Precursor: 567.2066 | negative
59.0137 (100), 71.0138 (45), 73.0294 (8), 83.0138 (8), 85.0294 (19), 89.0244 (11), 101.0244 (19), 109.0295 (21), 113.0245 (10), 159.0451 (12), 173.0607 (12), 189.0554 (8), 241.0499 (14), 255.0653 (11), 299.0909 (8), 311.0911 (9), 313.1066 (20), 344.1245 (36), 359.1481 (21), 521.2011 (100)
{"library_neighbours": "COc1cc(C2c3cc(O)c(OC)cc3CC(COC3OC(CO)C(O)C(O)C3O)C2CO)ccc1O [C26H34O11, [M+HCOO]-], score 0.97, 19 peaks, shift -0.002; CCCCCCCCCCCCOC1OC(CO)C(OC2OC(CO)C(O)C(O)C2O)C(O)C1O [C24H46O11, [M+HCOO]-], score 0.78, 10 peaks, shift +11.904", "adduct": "[M+HCOO]-", "neutral_mass": "522.2101", "formula": "C26H34O11", "precursor_ion": "C27H35O13-", "neutral_losses": "CH2O2 (formic acid from the adduct) to 521.2011", "rdbe": "10", "np_class": "Shikimates and Phenylpropanoids / Lignans", "name": "Isolariciresinol 9'-O-glucoside", "smiles": "COc1cc(C2c3cc(O)c(OC)cc3CC(CO)C2COC2OC(CO)C(O)C(O)C2O)ccc1O", "reported_from": "Sedum sarmentosum, Eucalyptus globulus, Myrsine seguinii, Myrsine africana", "instrument": "Orbitrap ID-X", "collision_energy": "merged NCE 15/20/60"}
